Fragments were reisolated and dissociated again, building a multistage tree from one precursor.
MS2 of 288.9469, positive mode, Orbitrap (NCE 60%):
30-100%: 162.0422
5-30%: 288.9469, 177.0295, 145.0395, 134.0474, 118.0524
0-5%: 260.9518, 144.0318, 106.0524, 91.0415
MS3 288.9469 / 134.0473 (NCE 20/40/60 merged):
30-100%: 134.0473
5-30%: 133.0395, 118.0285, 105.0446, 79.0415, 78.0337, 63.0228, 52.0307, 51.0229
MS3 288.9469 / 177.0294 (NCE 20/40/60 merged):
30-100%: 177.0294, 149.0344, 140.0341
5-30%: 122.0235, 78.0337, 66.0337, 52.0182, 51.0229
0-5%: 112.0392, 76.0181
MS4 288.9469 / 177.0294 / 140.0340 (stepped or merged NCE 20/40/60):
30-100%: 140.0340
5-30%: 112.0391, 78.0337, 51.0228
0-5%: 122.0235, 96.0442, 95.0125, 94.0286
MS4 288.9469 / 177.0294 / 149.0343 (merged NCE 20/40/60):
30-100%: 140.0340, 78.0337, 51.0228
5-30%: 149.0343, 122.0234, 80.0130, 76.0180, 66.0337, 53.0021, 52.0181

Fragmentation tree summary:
C8H6IN2O2+, minus CIO gives C7H6N2O+
Question: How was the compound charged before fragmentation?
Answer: [M+H]+
Question: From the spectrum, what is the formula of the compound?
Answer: C8H5IN2O2
Question: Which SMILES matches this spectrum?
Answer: O=C(O)c1cnc2c(I)c[nH]c2c1
